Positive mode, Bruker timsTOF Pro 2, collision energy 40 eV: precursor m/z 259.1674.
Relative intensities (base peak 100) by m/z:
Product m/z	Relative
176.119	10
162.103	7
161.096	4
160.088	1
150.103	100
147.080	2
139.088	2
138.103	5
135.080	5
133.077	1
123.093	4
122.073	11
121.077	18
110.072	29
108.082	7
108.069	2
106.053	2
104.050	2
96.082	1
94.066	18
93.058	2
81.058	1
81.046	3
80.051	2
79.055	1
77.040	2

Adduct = [M+H]+
Neutral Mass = 258.1593
Precursor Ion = C13H19N6+
Fragments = 150.103 C8H12N3+; 121.077 C7H9N2+; 110.072 C5H8N3+
Formula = C13H18N6
Rdbe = 8
Groups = aniline nitrogen, pyrimidine
Smiles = CCc1cc(C)nc(N2CC(c3n[nH]c(C)n3)C2)n1
Name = 4-ethyl-6-methyl-2-[3-(5-methyl-1H-1,2,4-triazol-3-yl)azetidin-1-yl]pyrimidine
